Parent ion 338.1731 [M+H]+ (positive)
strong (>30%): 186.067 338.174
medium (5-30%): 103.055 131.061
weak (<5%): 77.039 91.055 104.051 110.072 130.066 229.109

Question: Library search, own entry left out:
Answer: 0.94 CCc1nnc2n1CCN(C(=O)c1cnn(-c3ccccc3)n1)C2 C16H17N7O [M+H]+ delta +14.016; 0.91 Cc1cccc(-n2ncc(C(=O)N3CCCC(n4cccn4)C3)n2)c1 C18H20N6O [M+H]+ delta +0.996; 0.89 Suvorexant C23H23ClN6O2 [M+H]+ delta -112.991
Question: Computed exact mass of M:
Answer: 337.1651
Question: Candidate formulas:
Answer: C17H19N7O (+2.1 ppm), C15H24N5O2P (-2.8 ppm), C13H27N3O5S (-3.9 ppm), C10H24N7O4P (+9.1 ppm); 38 CHNOPSFCl formulas within 10 ppm
Question: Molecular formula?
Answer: C17H19N7O
Question: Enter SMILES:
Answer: n12c(CC)nnc1CN(C(=O)c1cnn(-c3cccc(C)c3)n1)CC2
Question: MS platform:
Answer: Bruker timsTOF Pro 2
Question: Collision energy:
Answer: 20/40/60 eV combined
Question: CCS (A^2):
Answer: 189.3
